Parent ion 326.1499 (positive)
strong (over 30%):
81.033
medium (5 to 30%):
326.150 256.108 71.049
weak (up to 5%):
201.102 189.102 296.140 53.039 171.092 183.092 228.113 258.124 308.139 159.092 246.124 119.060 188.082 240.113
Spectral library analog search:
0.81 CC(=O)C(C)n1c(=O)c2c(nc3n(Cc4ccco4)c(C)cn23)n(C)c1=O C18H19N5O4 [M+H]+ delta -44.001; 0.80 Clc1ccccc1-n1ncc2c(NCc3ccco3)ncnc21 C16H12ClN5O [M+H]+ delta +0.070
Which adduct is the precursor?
[M+H]+
Candidate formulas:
C18H19N3O3 (-0.1 ppm), C9H21FN7O3P (-0.4 ppm), C10H21ClFN7O2 (-0.9 ppm), C15H23ClF3NO (+1.8 ppm); 18 CHNOPSFCl formulas within 5 ppm
Best-fit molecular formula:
C18H19N3O3
Which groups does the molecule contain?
amide; benzene ring; furan; imidazole
What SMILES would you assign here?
O=C(Cn1c(C2CCCO2)nc2ccccc21)NCc1ccco1
MS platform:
Orbitrap ID-X
CE:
45% (normalized)
